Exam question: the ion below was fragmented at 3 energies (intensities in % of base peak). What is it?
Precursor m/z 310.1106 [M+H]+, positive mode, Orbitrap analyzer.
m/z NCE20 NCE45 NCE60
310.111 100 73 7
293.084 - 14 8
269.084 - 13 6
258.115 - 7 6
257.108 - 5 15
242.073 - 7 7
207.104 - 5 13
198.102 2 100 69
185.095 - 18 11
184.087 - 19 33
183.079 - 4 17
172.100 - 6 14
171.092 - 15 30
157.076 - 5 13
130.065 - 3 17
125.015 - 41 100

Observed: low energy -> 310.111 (C18H17ClN3+) base peak; high energy -> 125.015 (C7H6Cl+) base peak.
1. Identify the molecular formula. C18H16ClN3
2. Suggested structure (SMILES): Cc1cc2n(n1)C(c1ccc(Cl)cc1)Nc1c(C)cccc1-2
